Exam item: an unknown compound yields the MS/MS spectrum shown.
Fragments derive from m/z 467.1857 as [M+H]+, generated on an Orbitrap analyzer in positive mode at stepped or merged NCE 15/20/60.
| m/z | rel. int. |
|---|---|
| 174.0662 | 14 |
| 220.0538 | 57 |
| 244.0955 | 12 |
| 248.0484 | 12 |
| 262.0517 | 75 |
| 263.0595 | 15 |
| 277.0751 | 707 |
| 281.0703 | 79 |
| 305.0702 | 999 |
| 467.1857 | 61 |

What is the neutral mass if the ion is [M+H]+? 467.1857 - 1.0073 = 466.1784 Da.
We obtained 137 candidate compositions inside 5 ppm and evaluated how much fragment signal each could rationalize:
C22H28ClFN4O4 +0.2 ppm, 100%
C23H26N6O3S -0.6 ppm, 100%
C21H28FN4O5P +0.6 ppm, 100%
Fragment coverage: C23H26N6O3S equals C22H28ClFN4O4. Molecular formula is C23H26N6O3S (-0.6 ppm, RDBE 14).
Fragment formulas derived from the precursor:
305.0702 C13H13N4O3S+, loss of C10H14N2
277.0751 C12H13N4O2S+, loss of C11H14N2O
Bond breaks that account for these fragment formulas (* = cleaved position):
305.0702 *C(=O)CSc1nc(C2CC2)nc2c1c(=O)n(C)c(=O)n2C
277.0751 *CSc1nc(C2CC2)nc2c1c(=O)n(C)c(=O)n2C
The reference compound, Cn1c(=O)c2c(SCC(=O)N3CCN(c4ccccc4)CC3)nc(C3CC3)nc2n(C)c1=O, has the formula C23H26N6O3S.
